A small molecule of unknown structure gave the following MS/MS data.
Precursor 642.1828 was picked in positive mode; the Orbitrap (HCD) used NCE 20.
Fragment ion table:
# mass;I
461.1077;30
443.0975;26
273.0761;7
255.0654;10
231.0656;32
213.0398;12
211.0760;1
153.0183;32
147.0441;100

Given [M+NH4]+, one obtains M = 642.1828 - 18.0338 = 624.1490 Da.
My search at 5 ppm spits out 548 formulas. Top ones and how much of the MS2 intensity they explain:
C28H29FO15 -0.1 ppm, 100%
C34H26F5O4P +0.1 ppm, 100%
C31H28O14 +1.7 ppm, 100%
Candidate C31H28O14 preferred (+1.7 ppm, RDBE 18); candidates such as C28H29FO15 achieve the same coverage only with more heteroatom kinds.
Breaking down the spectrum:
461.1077 C22H21O11+, loss of C9H11NO3
443.0975 C22H19O10+, loss of C9H13NO4
231.0656 C13H11O4+, loss of C18H21NO10
153.0183 C7H5O4+, loss of C24H27NO10
147.0441 C9H7O2+, loss of C22H25NO12; coumaroyl acylium
Substructures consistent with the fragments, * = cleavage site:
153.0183 *C(=O)c1cc(O)c(O)c(O)c1
Class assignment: Phenylpropanoids and polyketides / Tannins
Taken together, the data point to O=C(C=Cc1ccc(O)cc1)OCC1OC(OC(=O)c2cc(O)c(O)c(O)c2)C(OC(=O)C=Cc2ccc(O)cc2)C(O)C1O (C31H28O14).
